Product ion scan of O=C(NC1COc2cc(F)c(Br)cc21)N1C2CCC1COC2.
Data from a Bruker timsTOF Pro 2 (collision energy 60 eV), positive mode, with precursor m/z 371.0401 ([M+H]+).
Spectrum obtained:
strong (>30%): 136.0326 [C8H5FO+] 114.0918 [C6H12NO+]
medium (5-30%): 186.9548 [C7H5BrF+] 140.0715 108.0371 [C7H5F+] 107.0294 [C7H4F+] 79.0548
weak (<5%): 96.0804 [C6H10N+] 86.0236 [C3H4NO2+] 84.0452 [C4H6NO+] 81.0574 [C5H7N+] 69.0703 [C5H9+]
